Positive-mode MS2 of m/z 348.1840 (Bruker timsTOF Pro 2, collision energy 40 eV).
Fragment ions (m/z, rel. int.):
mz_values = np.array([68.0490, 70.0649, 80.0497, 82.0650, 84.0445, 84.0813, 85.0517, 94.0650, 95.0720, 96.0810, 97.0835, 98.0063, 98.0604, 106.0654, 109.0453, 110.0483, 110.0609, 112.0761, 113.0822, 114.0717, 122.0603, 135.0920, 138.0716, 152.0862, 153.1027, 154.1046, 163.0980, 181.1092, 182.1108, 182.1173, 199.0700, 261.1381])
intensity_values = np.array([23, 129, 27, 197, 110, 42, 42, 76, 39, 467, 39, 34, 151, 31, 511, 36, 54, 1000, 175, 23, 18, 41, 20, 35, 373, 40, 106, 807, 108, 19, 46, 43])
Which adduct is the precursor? [M+H]+. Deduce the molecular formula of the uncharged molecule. C17H22FN5O2. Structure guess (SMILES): CN(Cc1ccccc1F)C(=O)CN1CCC(O)(Cn2ccnn2)C1. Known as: N-[(2-fluorophenyl)methyl]-2-{3-hydroxy-3-[(1H-1,2,3-triazol-1-yl)methyl]pyrrolidin-1-yl}-N-methylacetamide.
